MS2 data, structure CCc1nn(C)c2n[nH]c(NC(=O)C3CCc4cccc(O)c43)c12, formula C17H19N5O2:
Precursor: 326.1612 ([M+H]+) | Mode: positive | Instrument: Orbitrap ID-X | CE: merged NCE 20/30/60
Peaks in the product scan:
133.065(1.00)  178.086(0.92)  105.070(0.43)  149.082(0.25)  176.093(0.24)  166.109(0.15)  326.161(0.14)  134.058(0.06)  67.029(0.05)  95.060(0.04)
123.066(0.04)  79.054(0.04)
